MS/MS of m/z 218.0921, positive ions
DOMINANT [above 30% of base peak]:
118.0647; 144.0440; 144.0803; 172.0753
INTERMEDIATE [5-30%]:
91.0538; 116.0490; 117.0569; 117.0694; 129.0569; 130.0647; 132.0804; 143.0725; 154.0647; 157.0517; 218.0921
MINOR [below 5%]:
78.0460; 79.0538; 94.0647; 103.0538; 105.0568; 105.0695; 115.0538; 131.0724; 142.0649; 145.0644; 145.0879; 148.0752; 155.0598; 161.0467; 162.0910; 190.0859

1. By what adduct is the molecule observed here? [M+H]+
2. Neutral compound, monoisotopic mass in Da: 217.0851
3. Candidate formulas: C11H11N3O2 (-1.4 ppm), C8H15ClF3N (+1.4 ppm), C6H11F4N3O (+4.6 ppm); 4 CHNOPSFCl formulas within 5 ppm
4. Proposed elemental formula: C11H11N3O2
5. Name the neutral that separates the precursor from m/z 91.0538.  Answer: C4H5N3O2
6. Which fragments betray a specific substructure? 91.0538 = benzyl/tropylium
7. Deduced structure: OC(=O)c1cn(-c2ccc(CC)cc2)nn1
8. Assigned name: 1-(4-ethylphenyl)-1H-1,2,3-triazole-4-carboxylic acid
9. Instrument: Orbitrap ID-X
10. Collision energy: 30% (normalized)
